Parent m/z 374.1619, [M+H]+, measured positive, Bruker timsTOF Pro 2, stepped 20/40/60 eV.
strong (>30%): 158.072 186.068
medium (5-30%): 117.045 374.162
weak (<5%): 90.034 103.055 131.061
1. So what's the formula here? C21H19N5O2
2. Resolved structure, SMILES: c1ccc2c(c1)NC(=O)C21CCN(C(=O)c2ccc(-c3nnc(C)[nH]3)cc2)C1
